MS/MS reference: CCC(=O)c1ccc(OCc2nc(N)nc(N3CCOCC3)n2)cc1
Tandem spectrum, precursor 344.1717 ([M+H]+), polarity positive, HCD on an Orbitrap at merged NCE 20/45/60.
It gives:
strong (>30%): 150.077 [C6H8N5+] 195.111 [C8H13N5O+] 344.171 [C17H22N5O3+]
medium (5-30%): 138.077 [C5H8N5+] 138.090 [C6H10N4+] 151.085 [C6H9N5+] 164.093 [C7H10N5+] 165.101 [C7H11N5+] 194.104 [C8H12N5O+]
weak (<5%): 125.069 [C4H7N5+] 152.093 [C6H10N5+] 288.146 [C14H18N5O2+]
